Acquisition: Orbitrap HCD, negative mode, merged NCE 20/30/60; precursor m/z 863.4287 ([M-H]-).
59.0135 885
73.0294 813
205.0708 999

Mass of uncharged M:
864.4355
Suggest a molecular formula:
C41H68O19
Structural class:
Prenol lipids / Terpene glycosides
What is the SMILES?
C=CC(C)(O)CCC=C(C)CCC=C(C)COC1OC(C)C(OC2OC(C)C(OC3OC(C)C(OC4OC(C)C(OC(C)=O)C(O)C4O)C(O)C3O)C(O)C2O)C(O)C1O
